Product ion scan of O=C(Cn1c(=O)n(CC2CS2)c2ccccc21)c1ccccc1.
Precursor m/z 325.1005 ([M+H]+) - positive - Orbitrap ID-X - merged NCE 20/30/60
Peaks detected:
44.979   29 "CHS+"
73.010   100 "C3H5S+"
91.054   12 "C7H7+"
147.055   3 "C8H7N2O+"
171.055   4 "C10H7N2O+"
173.071   3 "C10H9N2O+"
185.071   5 "C11H9N2O+"
221.107   8 "C15H13N2+"
253.097   5 "C15H13N2O2+"
265.097   3 "C16H13N2O2+"
291.113   16 "C18H15N2O2+"
325.101   64 "C18H17N2O2S+"
